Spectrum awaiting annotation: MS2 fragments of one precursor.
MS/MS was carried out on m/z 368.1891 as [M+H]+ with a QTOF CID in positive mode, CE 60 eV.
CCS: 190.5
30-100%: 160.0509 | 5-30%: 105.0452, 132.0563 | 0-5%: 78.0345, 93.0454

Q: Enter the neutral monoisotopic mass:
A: 367.1808
Q: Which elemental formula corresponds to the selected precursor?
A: C20H23FN5O+
Q: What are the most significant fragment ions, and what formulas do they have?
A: 160.0509 C8H6N3O+, 105.0452 C6H5N2+
Q: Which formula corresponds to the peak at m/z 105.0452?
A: C6H5N2+
Q: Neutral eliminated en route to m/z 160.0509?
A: C12H17FN2
Q: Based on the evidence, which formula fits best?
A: C20H22FN5O
Q: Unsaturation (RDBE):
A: 12
Q: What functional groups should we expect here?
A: amide, tertiary amine, benzene ring, piperazine, pyrazole, pyrimidine, aryl fluoride
Q: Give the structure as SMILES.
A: Cc1ccn2ncc(C(=O)N3CCN(Cc4ccc(F)cc4)CC3C)c2n1
